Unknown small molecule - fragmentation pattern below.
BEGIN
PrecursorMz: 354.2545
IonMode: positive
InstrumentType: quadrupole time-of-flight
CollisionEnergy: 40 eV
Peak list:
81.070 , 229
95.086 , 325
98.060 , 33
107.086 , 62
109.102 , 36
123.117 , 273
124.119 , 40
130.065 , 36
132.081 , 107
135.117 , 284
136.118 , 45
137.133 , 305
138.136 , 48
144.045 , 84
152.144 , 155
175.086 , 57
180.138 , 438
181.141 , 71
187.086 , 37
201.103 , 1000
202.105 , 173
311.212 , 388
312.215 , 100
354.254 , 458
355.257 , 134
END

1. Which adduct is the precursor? [M+H]+
2. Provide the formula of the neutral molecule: C22H31N3O
3. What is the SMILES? CC1(C)CC2CC(C)(CN2C(=O)c2ccc3c(ccn3CCCN)c2)C1
